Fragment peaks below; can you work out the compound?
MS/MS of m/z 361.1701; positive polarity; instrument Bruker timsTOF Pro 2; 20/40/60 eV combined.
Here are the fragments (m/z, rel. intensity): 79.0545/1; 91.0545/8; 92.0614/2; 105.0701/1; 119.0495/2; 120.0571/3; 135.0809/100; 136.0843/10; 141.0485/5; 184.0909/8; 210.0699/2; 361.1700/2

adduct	[M+H]+
neutral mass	360.1620
diagnostic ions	91.0545 = benzyl/tropylium
formula	C18H24N4O2S
smiles	COc1ccc(CNC(=O)N2CCN(c3nc(C)cs3)CC2)cc1C
